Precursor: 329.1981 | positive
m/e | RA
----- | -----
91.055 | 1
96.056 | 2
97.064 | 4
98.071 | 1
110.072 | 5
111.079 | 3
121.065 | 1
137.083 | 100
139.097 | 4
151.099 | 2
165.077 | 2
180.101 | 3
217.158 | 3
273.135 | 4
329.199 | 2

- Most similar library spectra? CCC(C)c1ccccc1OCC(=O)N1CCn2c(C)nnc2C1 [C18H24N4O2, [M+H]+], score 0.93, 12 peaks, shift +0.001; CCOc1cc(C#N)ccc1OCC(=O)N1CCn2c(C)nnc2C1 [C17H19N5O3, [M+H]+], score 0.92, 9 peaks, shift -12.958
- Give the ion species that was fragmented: [M+H]+
- What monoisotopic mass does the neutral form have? 328.1899
- Based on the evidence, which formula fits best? C18H24N4O2
- Annotate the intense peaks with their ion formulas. 273.135 C14H17N4O2+; 139.097 C6H11N4+; 137.083 C6H9N4+; 110.072 C5H8N3+
- Structural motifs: amide; benzene ring
- Structure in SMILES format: C1c2nnc(C)n2CCN1C(=O)COc1ccccc1C(C)(C)C
- MS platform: Bruker timsTOF Pro 2
- Collision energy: 40 eV
- Collision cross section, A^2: 176.2
